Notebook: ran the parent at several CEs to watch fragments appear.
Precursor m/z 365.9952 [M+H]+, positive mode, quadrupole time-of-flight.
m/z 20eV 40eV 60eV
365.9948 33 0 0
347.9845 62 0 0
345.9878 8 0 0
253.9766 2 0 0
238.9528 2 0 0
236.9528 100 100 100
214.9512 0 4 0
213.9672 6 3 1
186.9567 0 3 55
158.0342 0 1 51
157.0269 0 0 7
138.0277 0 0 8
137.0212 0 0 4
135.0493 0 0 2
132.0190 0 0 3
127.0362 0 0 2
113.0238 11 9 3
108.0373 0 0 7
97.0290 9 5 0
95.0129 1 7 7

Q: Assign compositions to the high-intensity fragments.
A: 347.9845 C13H10BrF3NO2+, 236.9528 C8H5BrF3+, 158.0342 C8H5F3+, 113.0238 C5H5O3+
Q: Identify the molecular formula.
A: C13H11BrF3NO3
Q: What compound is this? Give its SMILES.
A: O=C(O)C1(C(=O)NCc2ccc(Br)cc2C(F)(F)F)CC1
Q: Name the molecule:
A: 1-({[4-bromo-2-(trifluoromethyl)phenyl]methyl}carbamoyl)cyclopropane-1-carboxylic acid
